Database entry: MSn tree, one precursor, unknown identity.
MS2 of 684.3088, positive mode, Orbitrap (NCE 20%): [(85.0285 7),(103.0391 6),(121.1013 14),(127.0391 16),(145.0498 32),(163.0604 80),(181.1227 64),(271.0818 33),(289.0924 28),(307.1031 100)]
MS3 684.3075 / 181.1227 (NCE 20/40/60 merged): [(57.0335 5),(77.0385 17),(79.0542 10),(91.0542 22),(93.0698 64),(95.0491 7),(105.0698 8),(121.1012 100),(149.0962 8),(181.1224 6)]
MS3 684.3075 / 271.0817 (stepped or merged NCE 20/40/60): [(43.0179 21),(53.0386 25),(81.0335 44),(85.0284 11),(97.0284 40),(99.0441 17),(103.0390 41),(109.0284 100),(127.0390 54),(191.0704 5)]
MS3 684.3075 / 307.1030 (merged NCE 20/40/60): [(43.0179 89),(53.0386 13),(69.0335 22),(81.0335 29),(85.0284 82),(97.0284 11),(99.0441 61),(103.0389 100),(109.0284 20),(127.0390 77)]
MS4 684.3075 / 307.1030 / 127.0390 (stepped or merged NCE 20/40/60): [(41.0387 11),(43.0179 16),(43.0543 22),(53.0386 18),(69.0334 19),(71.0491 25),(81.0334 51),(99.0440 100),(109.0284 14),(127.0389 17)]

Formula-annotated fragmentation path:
C29H50NO17+, minus C18H33NO15 gives C11H17O2+
C29H50NO17+, minus C17H35NO10 gives C12H15O7+
C29H50NO17+, minus C17H31NO8 gives C12H19O9+, minus C6H12O6 gives C6H7O3+
adduct: [M+NH4]+
formula: C29H46O17
class: Saccharolipids
smiles: C=CC(C)(CCC=C(C)C(=O)OC)OC1OC(COC(=O)CC(C)(O)CC(=O)O)C(OC2OC(CO)C(O)C(O)C2O)C(O)C1O
